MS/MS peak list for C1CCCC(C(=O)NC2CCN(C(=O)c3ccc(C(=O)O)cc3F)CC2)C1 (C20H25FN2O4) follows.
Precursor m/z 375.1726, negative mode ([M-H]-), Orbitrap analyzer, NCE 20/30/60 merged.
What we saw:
375.1729	95
331.1833	29
311.1773	100
283.1458	24
230.1190	10
184.0771	5
173.0714	24
156.0444	2
152.1079	2
146.0607	20
126.0921	52
121.0296	7
120.0450	8
119.0497	8
95.0246	4
41.9981	12
